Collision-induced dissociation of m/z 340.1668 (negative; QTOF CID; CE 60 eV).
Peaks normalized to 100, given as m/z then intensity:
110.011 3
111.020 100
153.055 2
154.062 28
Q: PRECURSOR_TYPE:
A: [M-H]-
Q: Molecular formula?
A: C19H23N3O3
Q: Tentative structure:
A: C1(=O)NC(=O)NC12CCN(C(=O)C1CCC(C)(C)c3ccccc31)C2
